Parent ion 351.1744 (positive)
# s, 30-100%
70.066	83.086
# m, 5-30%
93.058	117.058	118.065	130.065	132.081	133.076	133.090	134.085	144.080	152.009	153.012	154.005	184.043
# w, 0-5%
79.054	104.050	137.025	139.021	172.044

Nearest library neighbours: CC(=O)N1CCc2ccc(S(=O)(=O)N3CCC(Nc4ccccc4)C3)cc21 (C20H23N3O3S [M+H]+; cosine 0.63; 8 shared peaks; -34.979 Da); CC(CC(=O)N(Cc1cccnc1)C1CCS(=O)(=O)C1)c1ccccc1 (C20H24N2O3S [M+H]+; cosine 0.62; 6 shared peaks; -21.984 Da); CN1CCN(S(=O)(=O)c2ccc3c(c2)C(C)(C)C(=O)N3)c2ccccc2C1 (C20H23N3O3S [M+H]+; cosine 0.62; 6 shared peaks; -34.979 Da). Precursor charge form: [M+H]+. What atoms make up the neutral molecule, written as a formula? C18H26N2O3S. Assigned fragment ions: 134.085 C8H10N2+, 133.090 C9H11N+, 133.076 C8H9N2+, 130.065 C9H8N+, 118.065 C8H8N+, 117.058 C8H7N+, 83.086 C6H11+, 70.066 C4H8N+. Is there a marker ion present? 70.066 = pyrrolinium (proline/pyrrolidine immonium). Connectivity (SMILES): C1CCCC(C(=O)N2CCC(Nc3ccccc3S(C)(=O)=O)C2)C1. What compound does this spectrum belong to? 1-cyclohexanecarbonyl-N-(2-methanesulfonylphenyl)pyrrolidin-3-amine. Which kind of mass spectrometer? Bruker timsTOF Pro 2. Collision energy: 60 eV. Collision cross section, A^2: 177.1.
